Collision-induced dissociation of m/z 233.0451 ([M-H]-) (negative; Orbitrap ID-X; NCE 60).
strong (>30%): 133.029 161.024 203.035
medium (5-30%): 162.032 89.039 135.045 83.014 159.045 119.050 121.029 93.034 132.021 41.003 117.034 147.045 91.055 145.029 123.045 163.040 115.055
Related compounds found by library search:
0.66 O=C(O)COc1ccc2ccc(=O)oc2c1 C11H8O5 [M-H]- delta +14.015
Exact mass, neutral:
234.0528
Formula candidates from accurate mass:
C10H12F2O2S (-1.0 ppm), C12H10O5 (-1.9 ppm), C6H11N4O4P (+2.5 ppm), C5H13ClF2N4S (+2.7 ppm), C13H11FOS (+3.9 ppm); 8 CHNOPSFCl formulas within 5 ppm
What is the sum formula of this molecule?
C12H10O5
Class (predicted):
Hydroxycoumarins
2D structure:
OCc1cc(O)cc2oc(=O)c(C(C)=O)cc12
What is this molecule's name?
Armillarisin A
